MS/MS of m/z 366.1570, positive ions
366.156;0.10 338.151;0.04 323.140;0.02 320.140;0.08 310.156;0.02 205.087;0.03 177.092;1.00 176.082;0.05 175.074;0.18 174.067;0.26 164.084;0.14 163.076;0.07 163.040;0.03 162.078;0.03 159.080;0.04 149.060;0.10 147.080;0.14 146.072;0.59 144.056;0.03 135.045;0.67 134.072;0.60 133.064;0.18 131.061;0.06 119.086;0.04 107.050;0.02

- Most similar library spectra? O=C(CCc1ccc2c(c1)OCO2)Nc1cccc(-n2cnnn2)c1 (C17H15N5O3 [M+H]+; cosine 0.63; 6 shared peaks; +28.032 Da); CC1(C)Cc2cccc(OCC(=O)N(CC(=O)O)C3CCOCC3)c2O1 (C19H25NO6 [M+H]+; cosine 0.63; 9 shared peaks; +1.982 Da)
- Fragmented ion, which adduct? [M+H]+
- What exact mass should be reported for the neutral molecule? 365.1488
- Possible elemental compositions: C18H24ClN3O3 (-2.5 ppm), C19H19N5O3 (+2.6 ppm), C15H23F3N3O2P (+4.7 ppm), C16H25F2NO4S (+6.8 ppm); 72 CHNOPSFCl formulas within 10 ppm
- Molecular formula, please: C19H19N5O3
- Resolved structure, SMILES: CC1(C)Cc2cccc(OCC(=O)Nc3cccc(-n4cnnn4)c3)c2O1
- Instrument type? Bruker timsTOF Pro 2
- CE: 20 eV
- CCS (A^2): 198.9
